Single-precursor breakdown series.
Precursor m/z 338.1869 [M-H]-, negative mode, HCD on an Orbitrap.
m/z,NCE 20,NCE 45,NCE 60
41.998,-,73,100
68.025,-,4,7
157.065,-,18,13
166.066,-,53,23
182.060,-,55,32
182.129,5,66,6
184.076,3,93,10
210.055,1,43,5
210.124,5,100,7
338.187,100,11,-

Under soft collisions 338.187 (C20H24N3O2-) leads; under hard collisions 41.998 (CNO-) leads.
fragments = 210.124 C10H16N3O2-; 210.055 C13H8NO2-; 184.076 C12H10NO-; 182.129 C9H16N3O-; 182.060 C12H8NO-; 166.066 C12H8N-; 157.065 C11H9O-; 41.998 CNO-
formula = C20H25N3O2
smiles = CN1CCC(CNC(=O)CNC(=O)c2ccc3ccccc3c2)CC1
